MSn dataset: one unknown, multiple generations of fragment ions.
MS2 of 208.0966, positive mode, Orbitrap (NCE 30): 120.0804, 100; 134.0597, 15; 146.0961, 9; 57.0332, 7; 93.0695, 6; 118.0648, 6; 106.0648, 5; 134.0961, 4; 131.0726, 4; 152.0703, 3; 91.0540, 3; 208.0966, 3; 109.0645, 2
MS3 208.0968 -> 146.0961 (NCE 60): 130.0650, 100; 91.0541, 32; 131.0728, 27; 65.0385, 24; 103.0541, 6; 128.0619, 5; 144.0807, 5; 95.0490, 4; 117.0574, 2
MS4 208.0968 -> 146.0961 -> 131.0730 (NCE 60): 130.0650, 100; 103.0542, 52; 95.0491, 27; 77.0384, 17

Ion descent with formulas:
C11H14NO3+ -(CH2O3)-> C10H12N+ -(CH3)-> C9H9N+
Identify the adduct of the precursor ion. [M+H]+
What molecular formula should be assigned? C11H13NO3
What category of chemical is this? Toluenes
Which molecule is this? Toloxatone
Elucidated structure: Cc1cccc(N2CC(CO)OC2=O)c1
